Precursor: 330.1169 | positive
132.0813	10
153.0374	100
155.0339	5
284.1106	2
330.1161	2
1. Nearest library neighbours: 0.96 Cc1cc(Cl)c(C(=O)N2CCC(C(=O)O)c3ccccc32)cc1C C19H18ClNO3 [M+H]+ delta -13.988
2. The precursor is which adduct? [M+H]+
3. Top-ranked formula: C18H19NO3S
4. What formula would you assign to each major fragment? 153.0374 C8H9OS+; 132.0813 C9H10N+
5. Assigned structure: CCc1sc(C(=O)N2CCC(C(=O)O)c3ccccc32)cc1C
6. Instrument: Bruker timsTOF Pro 2
7. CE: 20 eV
8. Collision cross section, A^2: 174.2
